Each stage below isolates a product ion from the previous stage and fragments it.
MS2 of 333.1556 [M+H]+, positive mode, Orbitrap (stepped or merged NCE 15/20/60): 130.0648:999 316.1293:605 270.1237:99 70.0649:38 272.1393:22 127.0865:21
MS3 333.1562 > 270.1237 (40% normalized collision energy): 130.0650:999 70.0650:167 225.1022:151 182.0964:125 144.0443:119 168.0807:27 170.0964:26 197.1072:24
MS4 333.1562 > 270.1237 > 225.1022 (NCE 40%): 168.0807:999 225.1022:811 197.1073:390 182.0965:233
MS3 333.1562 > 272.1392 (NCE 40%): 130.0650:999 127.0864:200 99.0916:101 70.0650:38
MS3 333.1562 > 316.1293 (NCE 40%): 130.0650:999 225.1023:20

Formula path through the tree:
C16H21N4O4+ -(CH5NO2)-> C15H16N3O2+ -(CH3NO)-> C14H13N2O+
C16H21N4O4+ -(CH3NO2)-> C15H18N3O2+
C16H21N4O4+ -(H3N)-> C16H18N3O4+
{"formula": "C16H20N4O4", "smiles": "NC(=O)NCCCC(NC(=O)Cn1ccc2ccccc21)C(=O)O", "name": "EiM08-11096"}
